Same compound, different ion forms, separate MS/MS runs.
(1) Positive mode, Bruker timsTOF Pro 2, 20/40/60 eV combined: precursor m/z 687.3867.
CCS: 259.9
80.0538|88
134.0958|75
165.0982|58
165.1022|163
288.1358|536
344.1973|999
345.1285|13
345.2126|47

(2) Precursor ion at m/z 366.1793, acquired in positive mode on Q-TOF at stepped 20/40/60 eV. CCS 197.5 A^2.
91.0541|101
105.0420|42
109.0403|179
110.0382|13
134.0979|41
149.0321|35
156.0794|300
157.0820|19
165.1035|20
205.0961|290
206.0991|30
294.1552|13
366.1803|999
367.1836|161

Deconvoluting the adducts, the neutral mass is 343.1897 from 687.3867 as [2M+H]+, 343.1901 from 366.1793 as [M+Na]+.
Question: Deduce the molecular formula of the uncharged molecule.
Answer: C19H25N3O3
Question: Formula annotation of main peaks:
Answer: from the [2M+H]+ precursor, 344.1973 C19H26N3O3+, 288.1358 C15H18N3O3+, 165.1022 C9H13N2O+, 134.0958 C9H12N+
Question: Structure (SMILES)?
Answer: Cc1nn(C(C)(C)C)cc1C(=O)N(Cc1ccccc1)C(C)C(=O)O
